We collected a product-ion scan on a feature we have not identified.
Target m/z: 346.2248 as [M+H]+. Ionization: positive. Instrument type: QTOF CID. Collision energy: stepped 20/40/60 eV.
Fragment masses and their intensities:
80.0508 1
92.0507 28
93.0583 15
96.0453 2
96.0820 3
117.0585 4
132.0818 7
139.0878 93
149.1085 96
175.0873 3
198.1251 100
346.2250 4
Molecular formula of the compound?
C18H27N5O2
Any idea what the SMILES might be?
CNC(=O)CN1CCC(NC(=O)N(Cc2ccccn2)C2CC2)CC1
